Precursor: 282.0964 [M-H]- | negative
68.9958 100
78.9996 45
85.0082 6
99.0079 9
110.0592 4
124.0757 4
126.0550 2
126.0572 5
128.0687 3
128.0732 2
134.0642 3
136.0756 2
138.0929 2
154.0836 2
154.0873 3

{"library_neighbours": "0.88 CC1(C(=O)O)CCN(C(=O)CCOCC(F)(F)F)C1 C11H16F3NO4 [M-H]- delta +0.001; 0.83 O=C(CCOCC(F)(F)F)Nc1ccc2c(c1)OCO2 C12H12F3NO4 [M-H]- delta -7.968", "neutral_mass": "283.1031", "candidate_formulas": "C11H16F3NO4 (+1.9 ppm), C17H17NOS (+2.1 ppm), C13H17NO6 (-6.7 ppm), C9H14ClN9 (-8.5 ppm), C14H21NOS2 (-9.8 ppm); 25 CHNOPSFCl formulas within 10 ppm", "formula": "C11H16F3NO4", "rdbe": "3", "groups": "carboxylic acid, amide, piperidine, trifluoromethyl", "smiles": "CC(OCC(F)(F)F)C(=O)N1CCCCC1C(=O)O", "instrument": "Bruker timsTOF Pro 2", "collision_energy": "60 eV", "ccs": "159.3"}
